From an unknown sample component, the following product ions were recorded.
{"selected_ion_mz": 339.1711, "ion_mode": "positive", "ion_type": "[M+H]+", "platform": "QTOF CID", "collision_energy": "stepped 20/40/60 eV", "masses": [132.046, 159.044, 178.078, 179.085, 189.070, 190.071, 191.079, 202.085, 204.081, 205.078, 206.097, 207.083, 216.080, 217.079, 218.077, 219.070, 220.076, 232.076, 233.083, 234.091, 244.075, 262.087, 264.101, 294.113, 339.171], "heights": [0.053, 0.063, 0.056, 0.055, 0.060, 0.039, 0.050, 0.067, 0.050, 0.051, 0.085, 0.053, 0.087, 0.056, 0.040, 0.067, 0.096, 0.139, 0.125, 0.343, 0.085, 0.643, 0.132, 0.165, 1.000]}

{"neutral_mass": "338.1630", "fragments": "294.113 C18H16NO3+; 264.101 C17H14NO2+; 262.087 C17H12NO2+; 234.091 C16H12NO+; 233.083 C16H11NO+; 232.076 C16H10NO+; 220.076 C15H10NO+; 216.080 C16H10N+", "formula": "C20H22N2O3", "rdbe": "11", "groups": "amide; methoxy; tertiary amine; benzene ring; furan", "smiles": "c1ccc2oc(C(=O)Nc3cccc(COC)c3)c(CN(C)C)c2c1"}
